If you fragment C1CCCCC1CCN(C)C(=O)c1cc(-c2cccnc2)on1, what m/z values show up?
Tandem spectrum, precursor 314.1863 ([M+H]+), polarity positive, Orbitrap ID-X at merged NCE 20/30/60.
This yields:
big peaks (>30%): 44.049 [C2H6N+] / 69.070 [C5H9+] / 72.044 [C3H6NO+] / 314.186 [C18H24N3O2+] | mid-size peaks (5-30%): 55.054 [C4H7+] / 60.044 [C2H6NO+] / 67.054 [C5H7+] / 109.101 [C8H13+] / 124.039 [C6H6NO2+] / 147.055 [C8H7N2O+] / 168.138 [C10H18NO+] / 173.035 [C9H5N2O2+]
